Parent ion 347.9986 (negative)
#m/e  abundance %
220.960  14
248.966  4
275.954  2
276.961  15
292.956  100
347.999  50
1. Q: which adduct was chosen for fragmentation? [M-H]-
2. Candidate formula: C14H12BrN3O3
3. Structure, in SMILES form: CCc1nonc1NC(=O)c1oc2ccc(Br)cc2c1C
4. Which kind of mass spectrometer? Bruker timsTOF Pro 2
5. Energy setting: 20 eV
6. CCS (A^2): 173.3
